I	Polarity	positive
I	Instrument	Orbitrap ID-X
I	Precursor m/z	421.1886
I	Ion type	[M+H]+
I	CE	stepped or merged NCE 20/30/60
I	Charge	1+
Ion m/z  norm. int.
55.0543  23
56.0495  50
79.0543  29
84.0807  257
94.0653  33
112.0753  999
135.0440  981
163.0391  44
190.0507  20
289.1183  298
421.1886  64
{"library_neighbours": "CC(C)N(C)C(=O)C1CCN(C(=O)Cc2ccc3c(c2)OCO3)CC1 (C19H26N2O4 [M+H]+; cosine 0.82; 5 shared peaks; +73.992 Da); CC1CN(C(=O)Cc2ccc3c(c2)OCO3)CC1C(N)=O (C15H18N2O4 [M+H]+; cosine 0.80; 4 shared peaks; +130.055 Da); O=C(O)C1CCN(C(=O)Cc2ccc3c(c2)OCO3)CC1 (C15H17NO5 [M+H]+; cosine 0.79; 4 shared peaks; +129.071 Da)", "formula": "C23H24N4O4", "fragments": "163.0391 C9H7O3+, 135.0440 C8H7O2+, 112.0753 C6H10NO+, 94.0653 C6H8N+, 84.0807 C5H10N+, 56.0495 C3H6N+", "smiles": "Cc1ccccc1-c1noc(N2CCC(C(=O)NCc3ccc4c(c3)OCO4)CC2)n1", "name": "N-[(2H-1,3-BENZODIOXOL-5-YL)METHYL]-1-[3-(2-METHYLPHENYL)-1,2,4-OXADIAZOL-5-YL]PIPERIDINE-4-CARBOXAMIDE"}
